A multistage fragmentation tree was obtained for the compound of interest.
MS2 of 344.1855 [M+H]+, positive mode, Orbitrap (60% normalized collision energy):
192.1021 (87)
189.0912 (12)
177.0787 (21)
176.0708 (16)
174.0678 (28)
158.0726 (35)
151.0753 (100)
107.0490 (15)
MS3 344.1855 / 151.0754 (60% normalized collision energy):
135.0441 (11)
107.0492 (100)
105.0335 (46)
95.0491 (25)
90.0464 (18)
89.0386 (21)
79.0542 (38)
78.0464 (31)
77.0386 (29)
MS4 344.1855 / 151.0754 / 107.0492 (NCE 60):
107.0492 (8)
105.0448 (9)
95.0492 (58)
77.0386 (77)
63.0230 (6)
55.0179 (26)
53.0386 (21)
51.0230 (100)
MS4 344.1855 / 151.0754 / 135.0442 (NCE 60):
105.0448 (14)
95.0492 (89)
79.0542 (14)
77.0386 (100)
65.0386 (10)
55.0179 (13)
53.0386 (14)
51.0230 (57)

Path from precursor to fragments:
C20H26NO4+, minus C11H15NO2 gives C9H11O2+, minus C2H4O gives C7H7O+
C20H26NO4+, minus C11H15NO2 gives C9H11O2+, minus CH4 gives C8H7O2+
Proposed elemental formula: C20H25NO4. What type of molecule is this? Benzylisoquinolines. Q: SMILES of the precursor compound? COc1ccc(CC2NCCc3cc(OC)c(OC)cc32)cc1OC. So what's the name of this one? Tetrahydropapaverine.
